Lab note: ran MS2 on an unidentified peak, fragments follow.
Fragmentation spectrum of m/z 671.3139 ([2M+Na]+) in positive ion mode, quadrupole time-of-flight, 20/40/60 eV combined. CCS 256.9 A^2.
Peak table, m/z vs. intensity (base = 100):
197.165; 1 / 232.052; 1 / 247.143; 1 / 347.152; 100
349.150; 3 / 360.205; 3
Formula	C15H24N4O2S
Smiles	CCC(C)(C)NC(=O)CN1CCCC1C(=O)Nc1nccs1
